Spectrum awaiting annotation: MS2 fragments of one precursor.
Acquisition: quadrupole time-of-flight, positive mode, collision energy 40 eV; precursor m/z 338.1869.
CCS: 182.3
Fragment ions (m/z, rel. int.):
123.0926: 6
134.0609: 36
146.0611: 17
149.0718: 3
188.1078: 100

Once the [M+H]+ adduct is accounted for, M = 338.1869 - 1.0073 = 337.1796 Da.
Accurate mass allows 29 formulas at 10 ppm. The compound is C20H23N3O2 (+1.8 ppm, 11 rings plus double bonds).
So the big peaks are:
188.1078 C12H14NO+, loss of C8H10N2O
149.0718 C8H9N2O+, loss of C12H15NO
146.0611 C9H8NO+, loss of C11H16N2O
134.0609 C8H8NO+, loss of C12H16N2O
123.0926 C7H11N2+, loss of C13H13NO2
ID: Cc1ccnc(C)c1NC(=O)C(C(C)C)N1Cc2ccccc2C1=O  FORMULA: C20H23N3O2
